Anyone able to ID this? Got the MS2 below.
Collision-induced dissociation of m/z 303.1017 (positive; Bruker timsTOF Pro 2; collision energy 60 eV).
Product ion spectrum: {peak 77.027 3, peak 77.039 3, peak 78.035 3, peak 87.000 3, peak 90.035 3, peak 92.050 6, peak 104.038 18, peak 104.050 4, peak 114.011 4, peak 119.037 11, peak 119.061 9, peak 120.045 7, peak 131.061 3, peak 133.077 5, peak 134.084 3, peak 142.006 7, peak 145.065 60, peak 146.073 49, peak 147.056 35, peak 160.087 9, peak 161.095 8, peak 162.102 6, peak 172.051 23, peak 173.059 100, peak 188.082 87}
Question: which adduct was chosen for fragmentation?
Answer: [M+H]+
Question: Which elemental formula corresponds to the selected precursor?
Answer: C15H16ClN4O+
Question: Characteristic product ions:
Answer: 77.039 = phenyl
Question: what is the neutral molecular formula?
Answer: C15H15ClN4O
Question: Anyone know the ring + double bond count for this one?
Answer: 10
Question: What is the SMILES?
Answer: O=C(Nc1ccc2c(c1)nc(C)n2C)c1cc(Cl)cn1C
